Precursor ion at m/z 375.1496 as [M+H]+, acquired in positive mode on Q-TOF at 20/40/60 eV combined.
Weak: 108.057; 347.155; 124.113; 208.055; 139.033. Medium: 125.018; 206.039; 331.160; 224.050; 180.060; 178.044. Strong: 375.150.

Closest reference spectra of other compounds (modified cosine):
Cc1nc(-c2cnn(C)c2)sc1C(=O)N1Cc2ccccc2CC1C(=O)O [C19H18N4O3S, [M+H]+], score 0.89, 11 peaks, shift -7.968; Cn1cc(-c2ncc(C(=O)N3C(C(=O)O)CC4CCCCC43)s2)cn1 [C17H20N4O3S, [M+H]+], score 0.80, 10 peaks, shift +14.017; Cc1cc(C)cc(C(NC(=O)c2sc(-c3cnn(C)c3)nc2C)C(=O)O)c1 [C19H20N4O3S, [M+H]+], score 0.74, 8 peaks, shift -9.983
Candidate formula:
C18H22N4O3S
Report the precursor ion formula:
C18H23N4O3S+
Major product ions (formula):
347.155 C17H23N4O2S+; 331.160 C17H23N4OS+; 206.039 C9H8N3OS+; 180.060 C8H10N3S+; 178.044 C8H8N3S+
Which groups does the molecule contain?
carboxylic acid; amide; pyrrolidine; pyrazole; thiazole
2D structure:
Cc1nc(-c2cnn(C)c2)sc1C(=O)N1C(C(=O)O)CC2CCCCC21
